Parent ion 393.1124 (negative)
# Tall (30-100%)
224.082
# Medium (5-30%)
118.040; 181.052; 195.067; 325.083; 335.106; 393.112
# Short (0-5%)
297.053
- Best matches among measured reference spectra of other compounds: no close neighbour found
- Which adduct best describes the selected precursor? [M-H]-
- Formula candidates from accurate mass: C20H19N4O3P (+0.5 ppm), C12H25Cl2FN4O5 (+2.7 ppm), C19H18N6O2S (-3.9 ppm), C21H21F3O2S (-4.5 ppm); 89 CHNOPSFCl formulas within 5 ppm
- What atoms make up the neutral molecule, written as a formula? C19H18N6O2S
- What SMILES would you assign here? c1(NC(=O)COc2ccc(C)cc2-n2nc3ccccc3n2)nnc(CC)s1
- MS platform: Orbitrap ID-X
- Which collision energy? stepped or merged NCE 20/30/60
